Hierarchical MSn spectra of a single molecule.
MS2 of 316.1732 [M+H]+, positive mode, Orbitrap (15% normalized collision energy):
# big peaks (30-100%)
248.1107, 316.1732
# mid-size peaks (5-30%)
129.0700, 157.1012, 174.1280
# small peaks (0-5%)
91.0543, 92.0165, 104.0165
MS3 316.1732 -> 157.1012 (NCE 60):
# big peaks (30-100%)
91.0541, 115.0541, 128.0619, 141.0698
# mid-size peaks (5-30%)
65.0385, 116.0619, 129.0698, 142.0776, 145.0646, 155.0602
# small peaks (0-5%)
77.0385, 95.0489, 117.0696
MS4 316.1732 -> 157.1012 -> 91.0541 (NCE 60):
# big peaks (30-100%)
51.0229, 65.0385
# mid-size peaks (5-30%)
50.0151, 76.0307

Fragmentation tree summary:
C19H26NOS+ -(C7H13NOS)-> C12H13+ -(C5H6)-> C7H7+
Formula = C19H25NOS
Smiles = O=C(CSC1CCCC1)N1CC2(CC(c3ccccc3)C2)C1
Name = 2-(cyclopentylsulfanyl)-1-{6-phenyl-2-azaspiro[3.3]heptan-2-yl}ethan-1-one
